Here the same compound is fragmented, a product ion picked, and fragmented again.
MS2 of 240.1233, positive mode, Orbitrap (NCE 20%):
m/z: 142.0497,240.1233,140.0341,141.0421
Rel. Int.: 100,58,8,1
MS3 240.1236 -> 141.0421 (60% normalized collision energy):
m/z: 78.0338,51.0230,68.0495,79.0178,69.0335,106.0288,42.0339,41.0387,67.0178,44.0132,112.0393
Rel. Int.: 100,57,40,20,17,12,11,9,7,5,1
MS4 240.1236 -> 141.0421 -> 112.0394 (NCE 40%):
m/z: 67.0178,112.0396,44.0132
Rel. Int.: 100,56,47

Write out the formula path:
C12H18NO4+ -(C6H11O)-> C6H7NO3+ -(CHO)-> C5H6NO2+
Adduct: [M+H]+
Formula: C12H17NO4
Class: Organoheterocyclic compounds > Pyridines and derivatives > Hydropyridines
Np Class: Alkaloids; Nicotinic acid alkaloids
Smiles: Cc1cc2c(c(=O)[nH]1)OC(C(O)CC(C)C)O2
Name: Dihydroisoflavipucine
Reported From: Aspergillus terreus
